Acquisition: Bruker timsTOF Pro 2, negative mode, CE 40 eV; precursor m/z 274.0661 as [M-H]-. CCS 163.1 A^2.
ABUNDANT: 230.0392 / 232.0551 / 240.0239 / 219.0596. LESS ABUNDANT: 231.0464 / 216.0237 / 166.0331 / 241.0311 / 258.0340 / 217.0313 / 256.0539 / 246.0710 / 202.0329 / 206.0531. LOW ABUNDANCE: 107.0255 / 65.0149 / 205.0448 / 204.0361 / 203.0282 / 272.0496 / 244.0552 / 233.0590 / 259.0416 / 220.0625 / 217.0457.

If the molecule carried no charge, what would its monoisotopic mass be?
275.0728
Precursor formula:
C13H12N3O2S-
Fragment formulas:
258.0340 C12H8N3O2S-; 256.0539 C13H10N3OS-; 246.0710 C12H12N3OS-; 240.0239 C12H6N3OS-; 232.0551 C11H10N3OS-; 230.0392 C11H8N3OS-; 216.0237 C10H6N3OS-; 206.0531 C10H10N2OS-
Peak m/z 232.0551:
C11H10N3OS-
Losses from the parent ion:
H2O (water) to 256.0539; CO (carbon monoxide) to 246.0710
Which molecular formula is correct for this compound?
C13H13N3O2S
Ring/double-bond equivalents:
9
Notes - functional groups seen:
thiophene; pyrimidine
SMILES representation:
CC(C)c1csc2nc(Cc3ccon3)[nH]c(=O)c12
